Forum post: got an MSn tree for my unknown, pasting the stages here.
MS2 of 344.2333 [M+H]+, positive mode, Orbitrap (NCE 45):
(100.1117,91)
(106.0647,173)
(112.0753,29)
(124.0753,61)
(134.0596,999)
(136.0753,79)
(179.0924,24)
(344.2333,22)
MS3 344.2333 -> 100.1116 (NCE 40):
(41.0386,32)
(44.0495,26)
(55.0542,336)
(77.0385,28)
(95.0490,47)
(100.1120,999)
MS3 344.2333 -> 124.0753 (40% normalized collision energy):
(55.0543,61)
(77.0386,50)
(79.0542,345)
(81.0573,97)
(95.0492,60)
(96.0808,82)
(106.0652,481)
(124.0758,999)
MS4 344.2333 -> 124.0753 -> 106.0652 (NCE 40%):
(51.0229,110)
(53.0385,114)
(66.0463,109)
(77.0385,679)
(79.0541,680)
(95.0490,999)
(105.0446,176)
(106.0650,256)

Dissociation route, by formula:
C20H30N3O2+ -(C14H16N2O2)-> C6H14N+
C20H30N3O2+ -(C13H20N2O)-> C7H10NO+ -(H2O)-> C7H8N+
Molecular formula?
C20H29N3O2
Which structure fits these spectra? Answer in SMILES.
Cc1ccc(C(=O)N2CCC(C(=O)N3CCC(C)CC3)CC2)c(C)n1
